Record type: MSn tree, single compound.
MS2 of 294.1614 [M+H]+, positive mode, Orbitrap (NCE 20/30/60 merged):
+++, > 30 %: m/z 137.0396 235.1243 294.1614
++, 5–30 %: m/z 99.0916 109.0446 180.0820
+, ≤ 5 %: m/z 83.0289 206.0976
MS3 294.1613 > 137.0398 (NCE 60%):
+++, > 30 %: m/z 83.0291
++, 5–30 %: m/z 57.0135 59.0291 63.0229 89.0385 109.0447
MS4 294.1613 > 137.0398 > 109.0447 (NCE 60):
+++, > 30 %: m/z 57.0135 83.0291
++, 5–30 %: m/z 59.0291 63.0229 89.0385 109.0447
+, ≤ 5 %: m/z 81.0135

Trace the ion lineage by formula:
C15H21FN3O2+ -(C7H15N3O)-> C8H6FO+ -(CO)-> C7H6F+
1. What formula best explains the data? C15H20FN3O2
2. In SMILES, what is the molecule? CNC(=O)CN1CCN(C(=O)c2cc(C)ccc2F)CC1
